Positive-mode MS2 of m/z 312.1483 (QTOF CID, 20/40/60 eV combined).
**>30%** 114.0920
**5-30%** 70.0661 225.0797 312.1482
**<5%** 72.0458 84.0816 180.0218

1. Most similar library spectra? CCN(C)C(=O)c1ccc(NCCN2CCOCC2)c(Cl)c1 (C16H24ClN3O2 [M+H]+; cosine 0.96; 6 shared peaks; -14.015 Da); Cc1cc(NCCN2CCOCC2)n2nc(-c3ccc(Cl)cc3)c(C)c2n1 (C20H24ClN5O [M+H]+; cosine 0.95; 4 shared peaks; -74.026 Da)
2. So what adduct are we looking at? [M+H]+
3. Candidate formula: C15H22ClN3O2
4. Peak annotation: 225.0797 C11H14ClN2O+; 180.0218 C9H7ClNO+; 114.0920 C6H12NO+; 84.0816 C5H10N+; 70.0661 C4H8N+
5. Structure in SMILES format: CN(C)C(=O)c1ccc(NCCN2CCOCC2)c(Cl)c1
6. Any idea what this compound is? 3-chloro-N,N-dimethyl-4-{[2-(morpholin-4-yl)ethyl]amino}benzamide
